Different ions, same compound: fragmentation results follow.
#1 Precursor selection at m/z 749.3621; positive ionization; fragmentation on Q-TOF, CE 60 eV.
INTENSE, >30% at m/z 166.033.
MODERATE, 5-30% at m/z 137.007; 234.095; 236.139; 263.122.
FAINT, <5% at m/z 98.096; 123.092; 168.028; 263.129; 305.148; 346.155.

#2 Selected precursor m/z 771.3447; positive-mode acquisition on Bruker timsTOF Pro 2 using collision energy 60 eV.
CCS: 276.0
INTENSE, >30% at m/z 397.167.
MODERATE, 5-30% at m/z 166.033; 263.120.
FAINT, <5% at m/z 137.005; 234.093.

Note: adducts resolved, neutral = 374.1774 from 749.3621 as [2M+H]+, 374.1777 from 771.3447 as [2M+Na]+.
{"formula": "C19H26N4O2S", "fragments": "from the [2M+H]+ precursor, 263.122 C14H19N2OS+, 236.139 C12H18N3O2+, 234.095 C13H16NOS+, 166.033 C8H8NOS+, 137.007 C7H5OS+", "smiles": "C1CCCN(C(=O)c2cc3c(s2)CCNC3)C(c2noc(C(C)C)n2)C1"}
